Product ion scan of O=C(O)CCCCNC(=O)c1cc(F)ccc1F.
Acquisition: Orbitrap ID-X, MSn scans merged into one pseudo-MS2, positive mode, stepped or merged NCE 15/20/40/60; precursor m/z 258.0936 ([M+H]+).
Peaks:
mass/charge,int
57.0135,3.9
63.0229,58.7
83.0291,6.9
93.0135,4.0
111.0241,8.8
113.0198,7.8
131.0304,20.4
141.0147,100.0
240.0834,14.5
